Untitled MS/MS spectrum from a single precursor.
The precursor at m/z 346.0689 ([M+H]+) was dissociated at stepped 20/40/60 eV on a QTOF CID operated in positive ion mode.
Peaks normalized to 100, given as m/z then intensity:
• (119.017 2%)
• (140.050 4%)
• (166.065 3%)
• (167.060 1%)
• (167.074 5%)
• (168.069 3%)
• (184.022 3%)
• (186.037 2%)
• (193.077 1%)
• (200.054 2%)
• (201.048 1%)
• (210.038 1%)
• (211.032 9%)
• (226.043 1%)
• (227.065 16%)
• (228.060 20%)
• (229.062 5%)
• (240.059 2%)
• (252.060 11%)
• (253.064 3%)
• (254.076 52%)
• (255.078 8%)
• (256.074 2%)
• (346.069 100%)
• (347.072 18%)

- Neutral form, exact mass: 345.0606
- Identify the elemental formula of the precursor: C16H16N3O2S2+
- So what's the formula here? C16H15N3O2S2
- Double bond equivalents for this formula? 11
- Structural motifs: sulfone; benzene ring; thiophene; pyrimidine
- Predicted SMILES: C1CS(=O)(=O)CC1Nc1ncnc2scc(-c3ccccc3)c12
